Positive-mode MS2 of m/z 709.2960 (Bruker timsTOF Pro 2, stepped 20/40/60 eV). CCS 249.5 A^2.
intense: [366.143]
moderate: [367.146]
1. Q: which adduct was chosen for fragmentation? [2M+Na]+
2. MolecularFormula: C18H21N3O4
3. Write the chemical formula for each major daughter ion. 366.143 C18H21N3NaO4+
